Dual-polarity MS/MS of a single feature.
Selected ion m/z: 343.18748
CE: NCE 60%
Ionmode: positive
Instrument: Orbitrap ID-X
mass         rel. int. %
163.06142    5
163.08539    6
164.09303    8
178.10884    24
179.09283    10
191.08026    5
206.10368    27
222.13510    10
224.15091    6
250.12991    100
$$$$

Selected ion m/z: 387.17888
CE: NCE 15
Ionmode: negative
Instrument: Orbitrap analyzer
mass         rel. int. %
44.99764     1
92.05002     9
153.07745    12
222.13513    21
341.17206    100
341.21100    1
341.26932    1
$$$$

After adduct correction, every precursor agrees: 342.1802 from 343.18748 as [M+H]+, 342.1807 from 387.17888 as [M+HCOO]-.
{"formula": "C17H22N6O2", "fragments": "from the [M+HCOO]- precursor, 341.17206 C17H21N6O2-; 222.13513 C10H16N5O-; 92.05002 C6H6N-", "smiles": "CN(C)c1nc(N2CCOCC2)ncc1NC(=O)Nc1ccccc1"}
